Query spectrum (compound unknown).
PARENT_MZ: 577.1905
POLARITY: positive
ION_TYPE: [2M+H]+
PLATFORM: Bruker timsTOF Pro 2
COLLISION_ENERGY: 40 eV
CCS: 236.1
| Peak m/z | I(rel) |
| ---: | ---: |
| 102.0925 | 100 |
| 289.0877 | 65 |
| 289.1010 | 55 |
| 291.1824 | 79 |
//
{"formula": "C15H13FN2O3", "smiles": "Cc1cc(C(=O)NC2(C(=O)O)CC2)c2ccc(F)cc2n1", "name": "1-(7-fluoro-2-methylquinoline-4-amido)cyclopropane-1-carboxylic acid"}
